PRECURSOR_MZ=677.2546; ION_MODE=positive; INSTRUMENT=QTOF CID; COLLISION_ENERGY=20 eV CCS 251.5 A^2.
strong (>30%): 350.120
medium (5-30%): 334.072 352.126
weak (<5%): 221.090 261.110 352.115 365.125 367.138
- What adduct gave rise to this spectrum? [2M+Na]+
- Mass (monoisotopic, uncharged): 327.1331
- Molecular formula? C16H17N5O3
- So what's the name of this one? 2-[(3-methyl-1,2,4-oxadiazol-5-yl)methoxy]-N-[3-(2-methylphenyl)-1H-pyrazol-5-yl]acetamide
- Report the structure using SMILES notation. Cc1noc(COCC(=O)Nc2cc(-c3ccccc3C)n[nH]2)n1
